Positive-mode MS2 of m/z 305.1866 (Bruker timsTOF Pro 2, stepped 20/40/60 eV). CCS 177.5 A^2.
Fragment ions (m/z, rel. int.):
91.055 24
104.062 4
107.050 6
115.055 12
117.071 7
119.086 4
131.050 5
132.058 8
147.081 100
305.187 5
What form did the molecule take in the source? [M+H]+. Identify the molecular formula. C17H24N2O3. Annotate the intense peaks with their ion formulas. 147.081 C10H11O+; 115.055 C9H7+; 91.055 C7H7+. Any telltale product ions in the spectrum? 91.055 = benzyl/tropylium. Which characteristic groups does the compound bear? amide; alcohol; methoxy; tertiary amine; benzene ring; piperidine. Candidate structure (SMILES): COc1ccccc1C=CCN1CCCC(O)(CC(N)=O)C1.
